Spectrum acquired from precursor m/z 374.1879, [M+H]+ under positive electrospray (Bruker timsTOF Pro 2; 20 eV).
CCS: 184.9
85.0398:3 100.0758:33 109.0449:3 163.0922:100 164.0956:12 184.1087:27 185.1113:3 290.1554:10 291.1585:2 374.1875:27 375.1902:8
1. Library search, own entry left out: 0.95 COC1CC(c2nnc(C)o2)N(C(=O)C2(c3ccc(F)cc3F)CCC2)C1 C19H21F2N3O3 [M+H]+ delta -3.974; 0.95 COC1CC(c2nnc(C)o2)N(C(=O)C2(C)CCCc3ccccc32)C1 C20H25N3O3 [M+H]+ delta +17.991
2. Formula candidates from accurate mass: C21H28NO3P (-0.2 ppm), C20H24FN3O3 (+1.2 ppm), C15H27F4N3OS (-1.3 ppm), C15H30F2NO5P (-6.3 ppm), C16H30ClF2NO4 (-6.8 ppm); 69 CHNOPSFCl formulas within 10 ppm
3. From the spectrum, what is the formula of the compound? C20H24FN3O3
4. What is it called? 2-[(2R,4S)-1-[1-(3-fluorophenyl)cyclopentanecarbonyl]-4-methoxypyrrolidin-2-yl]-5-methyl-1,3,4-oxadiazole
5. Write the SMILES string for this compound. COC1CC(c2nnc(C)o2)N(C(=O)C2(c3cccc(F)c3)CCCC2)C1
